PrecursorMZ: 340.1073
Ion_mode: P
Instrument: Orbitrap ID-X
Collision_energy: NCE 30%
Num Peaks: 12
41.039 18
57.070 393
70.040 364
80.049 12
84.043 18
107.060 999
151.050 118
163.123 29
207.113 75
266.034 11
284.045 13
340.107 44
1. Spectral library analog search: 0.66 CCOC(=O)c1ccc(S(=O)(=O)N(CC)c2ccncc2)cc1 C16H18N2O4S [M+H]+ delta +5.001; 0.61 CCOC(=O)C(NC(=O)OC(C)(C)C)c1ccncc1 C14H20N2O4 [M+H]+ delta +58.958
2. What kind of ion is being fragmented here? [M+H]+
3. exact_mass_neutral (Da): 339.1001
4. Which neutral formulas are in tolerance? C13H17N5O4S (-0.3 ppm), C12H19ClFN3O5 (+0.9 ppm), C7H20Cl2FN7O3 (+3.4 ppm), C12H21NO8S (+3.6 ppm); 36 CHNOPSFCl formulas within 5 ppm
5. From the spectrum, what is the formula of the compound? C13H17N5O4S
6. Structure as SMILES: CCCCOC(=O)Nc1ccc(S(=O)(=O)Nn2cnnc2)cc1
